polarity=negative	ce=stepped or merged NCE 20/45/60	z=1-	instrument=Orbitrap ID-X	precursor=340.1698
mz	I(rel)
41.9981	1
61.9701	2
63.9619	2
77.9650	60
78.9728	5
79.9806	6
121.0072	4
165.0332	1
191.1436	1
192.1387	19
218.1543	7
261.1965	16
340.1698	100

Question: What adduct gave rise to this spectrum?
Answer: [M-H]-
Question: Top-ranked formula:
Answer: C16H27N3O3S
Question: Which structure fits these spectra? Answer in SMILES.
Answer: CC12CC3CC(C1)CC(C(=O)N1CCN(S(N)(=O)=O)CC1)(C3)C2
Question: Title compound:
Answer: 4-(3-methyladamantane-1-carbonyl)piperazine-1-sulfonamide
